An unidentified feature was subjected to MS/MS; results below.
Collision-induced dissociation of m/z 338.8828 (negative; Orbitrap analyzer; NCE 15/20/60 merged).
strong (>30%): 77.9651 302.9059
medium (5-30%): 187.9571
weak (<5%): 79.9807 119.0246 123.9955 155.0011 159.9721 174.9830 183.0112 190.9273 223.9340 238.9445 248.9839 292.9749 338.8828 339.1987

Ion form [M+Cl]-; neutral M computed as 338.8828 - 34.9694 = 303.9134.
Formula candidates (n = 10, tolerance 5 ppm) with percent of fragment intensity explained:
C5HCl2F2N4O3P +0.9 ppm, 72%
C8H2ClF4O2PS -1.2 ppm, 67%
C7H7Cl2O5PS +1.7 ppm, 62%
C9H2Cl2F4OS -1.8 ppm, 63%
C6H6Cl2N2O4S2 -4.0 ppm, 97%
In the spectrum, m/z 77.9651 is attributed to NO2S- from C6H6Cl2N2O4S2, which C5HCl2F2N4O3P cannot reproduce.
Assigned: C6H6Cl2N2O4S2; ppm error -4.0; rings + double bonds 4.
Interpretation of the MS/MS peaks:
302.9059 C6H5Cl2N2O4S2-, loss of hydrogen chloride (ClH)
187.9571 C6H3ClNO2S-, loss of Cl2H3NO2S
77.9651 NO2S-, loss of C6H6Cl3NO2S
Chemical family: Benzene and substituted derivatives / Benzenesulfonamides
On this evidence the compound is dichlorphenamide (C6H6Cl2N2O4S2), SMILES NS(=O)(=O)c1cc(Cl)c(Cl)c(S(N)(=O)=O)c1.
